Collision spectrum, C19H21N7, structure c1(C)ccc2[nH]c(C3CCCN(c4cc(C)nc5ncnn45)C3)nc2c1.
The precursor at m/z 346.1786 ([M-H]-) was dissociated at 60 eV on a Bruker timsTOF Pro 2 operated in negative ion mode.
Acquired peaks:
major [over 30%]: 144.068 [C9H8N2-] 148.063 [C6H6N5-] 83.036 157.076 [C10H9N2-] 183.091 [C12H11N2-] | moderate [5 to 30%]: 145.077 [C9H9N2-] 106.040 133.050 133.052 [C6H5N4-] 185.109 [C12H13N2-] 107.039 130.054 [C8H6N2-] | minor [up to 5%]: 181.076 [C12H9N2-]
